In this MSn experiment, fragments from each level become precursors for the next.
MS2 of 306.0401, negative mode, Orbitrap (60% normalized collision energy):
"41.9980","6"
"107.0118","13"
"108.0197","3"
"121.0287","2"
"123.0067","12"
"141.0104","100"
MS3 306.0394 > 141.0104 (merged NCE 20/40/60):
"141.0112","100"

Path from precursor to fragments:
C12H9ClN5O3- -(C5H3N5O2)-> C7H6ClO-
Question: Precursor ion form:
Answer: [M-H]-
Question: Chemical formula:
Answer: C12H10ClN5O3
Question: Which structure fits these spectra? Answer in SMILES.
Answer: C(Oc1ccc(Cl)cc1C)c1nc(-c2nonc2N)no1
